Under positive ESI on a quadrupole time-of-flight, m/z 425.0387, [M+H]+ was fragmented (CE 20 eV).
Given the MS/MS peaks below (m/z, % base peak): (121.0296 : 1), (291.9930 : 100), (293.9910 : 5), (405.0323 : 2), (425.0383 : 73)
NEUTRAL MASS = 424.0305
CANDIDATE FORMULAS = C10H11F6N6O2PS (+1.9 ppm), C18H12Cl2F2N4O2 (+2.1 ppm), C15H18ClO10P (-2.8 ppm), C17H14FN2O6PS (+4.7 ppm), C15H5F5N8S (+8.5 ppm); 330 CHNOPSFCl formulas within 10 ppm
FORMULA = C18H12Cl2F2N4O2
PRECURSOR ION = C18H13Cl2F2N4O2+
SMILES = O=C(Nc1cnn(C(F)F)c1)c1ccc(NC(=O)c2cc(Cl)cc(Cl)c2)cc1
